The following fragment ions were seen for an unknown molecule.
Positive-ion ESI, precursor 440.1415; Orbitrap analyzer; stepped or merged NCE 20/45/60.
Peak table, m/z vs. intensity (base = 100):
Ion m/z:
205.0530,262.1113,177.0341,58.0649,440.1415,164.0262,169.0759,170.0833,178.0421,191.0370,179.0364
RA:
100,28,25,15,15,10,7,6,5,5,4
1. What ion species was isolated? [M+H]+
2. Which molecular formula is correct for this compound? C23H23Cl2N5
3. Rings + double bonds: 14
4. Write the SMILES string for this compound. CN(CCNc1ccnc2cc(Cl)ccc12)CCNc1ccnc2cc(Cl)ccc12
